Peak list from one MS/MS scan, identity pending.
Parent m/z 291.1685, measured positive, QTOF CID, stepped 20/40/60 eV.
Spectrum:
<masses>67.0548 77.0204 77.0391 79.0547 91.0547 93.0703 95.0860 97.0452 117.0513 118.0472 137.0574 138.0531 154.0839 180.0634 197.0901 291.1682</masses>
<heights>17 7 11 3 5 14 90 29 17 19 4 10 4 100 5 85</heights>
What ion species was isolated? [M+H]+. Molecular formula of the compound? C14H21F3N2O. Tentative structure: O=C(NC(C1CC1)C1CC1)N1CCC(C(F)(F)F)CC1.
